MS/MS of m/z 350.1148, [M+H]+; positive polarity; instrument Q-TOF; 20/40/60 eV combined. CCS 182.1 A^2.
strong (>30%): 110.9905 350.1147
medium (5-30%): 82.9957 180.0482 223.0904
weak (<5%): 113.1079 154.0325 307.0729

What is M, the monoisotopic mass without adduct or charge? 349.1072. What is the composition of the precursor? C14H19F3N3O2S+. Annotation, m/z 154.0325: C7H8NOS+. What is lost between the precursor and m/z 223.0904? C3H4F3NO. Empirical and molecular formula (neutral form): C14H18F3N3O2S. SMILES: CC(C(=O)NCC(F)(F)F)N1CCN(C(=O)c2ccsc2)CC1.
